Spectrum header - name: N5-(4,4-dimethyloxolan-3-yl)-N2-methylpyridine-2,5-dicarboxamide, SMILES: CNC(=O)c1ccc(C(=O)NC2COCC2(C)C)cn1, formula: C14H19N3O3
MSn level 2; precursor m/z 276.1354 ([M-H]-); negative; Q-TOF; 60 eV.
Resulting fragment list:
135.0564 999 C7H7N2O-
134.0461 105
133.0435 26
117.0460 192 C7H5N2-
109.0405 198
108.0453 98 C6H6NO-
107.0619 43 C6H7N2-
92.0503 52 C6H6N-
78.0362 412 C5H4N-
76.0198 548 C5H2N-
